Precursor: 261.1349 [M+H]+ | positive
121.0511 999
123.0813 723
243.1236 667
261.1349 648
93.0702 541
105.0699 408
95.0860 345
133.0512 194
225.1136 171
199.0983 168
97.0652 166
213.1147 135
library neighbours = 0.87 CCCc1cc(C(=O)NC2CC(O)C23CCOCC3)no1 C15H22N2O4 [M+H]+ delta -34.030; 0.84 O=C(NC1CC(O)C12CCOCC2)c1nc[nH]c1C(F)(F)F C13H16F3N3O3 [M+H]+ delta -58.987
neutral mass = 260.1273
candidate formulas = C13H16N4O2 (+1.1 ppm), C10H20ClF3N2 (+3.5 ppm), C8H17ClN8 (+4.4 ppm); 11 CHNOPSFCl formulas within 10 ppm
formula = C13H16N4O2
fragments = 243.1236 C13H15N4O+; 123.0813 C8H11O+; 121.0511 C5H5N4+
groups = alcohol, nitrile
smiles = N#Cc1cnc(NC2CC(O)C23CCOCC3)cn1
instrument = Bruker timsTOF Pro 2
collision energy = 20 eV
ccs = 160.9
